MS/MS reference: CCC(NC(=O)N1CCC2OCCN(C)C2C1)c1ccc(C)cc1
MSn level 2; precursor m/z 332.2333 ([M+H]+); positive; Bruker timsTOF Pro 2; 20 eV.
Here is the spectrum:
**dominant [over 30%]** 200.140 [C9H18N3O2+] 133.102 [C10H13+] 183.113 [C9H15N2O2+]
**intermediate [5 to 30%]** 332.234 [C19H30N3O2+] 105.071 [C8H9+] 157.134 [C8H17N2O+]
